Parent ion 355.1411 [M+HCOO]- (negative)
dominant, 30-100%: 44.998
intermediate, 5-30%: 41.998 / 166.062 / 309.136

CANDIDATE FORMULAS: C17H18N4O2 (-0.3 ppm), C17H26OS2 (+1.3 ppm), C10H15FN10O (+4.7 ppm); 18 CHNOPSFCl formulas within 5 ppm
FORMULA: C17H18N4O2
PRECURSOR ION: C18H19N4O4-
FRAGMENTS: 309.136 C17H17N4O2-; 166.062 C7H8N3O2-; 41.998 CNO-
DIAGNOSTIC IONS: 41.998 = cyanate
RDBE: 11
GROUPS: amide, benzene ring, indole, pyrazole
SMILES: Cc1cc2cc(CNC(=O)c3cnn4c3OCCC4)ccc2[nH]1
INSTRUMENT: Orbitrap ID-X, MSn scans merged into one pseudo-MS2
COLLISION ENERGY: NCE 15/20/40/60 merged
